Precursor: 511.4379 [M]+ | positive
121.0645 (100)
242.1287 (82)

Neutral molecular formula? C32H55N4O+
Suggested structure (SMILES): CCCCCCCCCCCCCCCC[N+](C)(C)CCN(Cc1ccc(OC)cc1)c1ncccn1
Which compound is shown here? thonzonium
Which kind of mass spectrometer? Orbitrap ID-X
CE: merged NCE 20/30/60
